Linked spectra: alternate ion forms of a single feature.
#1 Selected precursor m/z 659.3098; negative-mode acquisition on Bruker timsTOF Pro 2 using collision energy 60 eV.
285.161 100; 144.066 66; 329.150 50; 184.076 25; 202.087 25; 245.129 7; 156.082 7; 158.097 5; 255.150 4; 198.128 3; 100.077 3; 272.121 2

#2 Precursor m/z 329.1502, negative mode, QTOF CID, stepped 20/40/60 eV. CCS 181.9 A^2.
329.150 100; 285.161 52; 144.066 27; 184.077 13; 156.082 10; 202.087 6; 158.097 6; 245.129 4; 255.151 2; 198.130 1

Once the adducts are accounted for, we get 330.1585 from 659.3098 as [2M-H]-, 330.1575 from 329.1502 as [M-H]-.
What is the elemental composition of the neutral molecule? C18H22N2O4
Label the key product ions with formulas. from the [2M-H]- precursor, 329.150 C18H21N2O4-; 285.161 C17H21N2O2-; 245.129 C14H17N2O2-; 184.076 C12H10NO-; 144.066 C6H10NO3-
Tentative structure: CCc1cccc2c(CC(=O)N3CCOC(CC(=O)O)C3)c[nH]c12
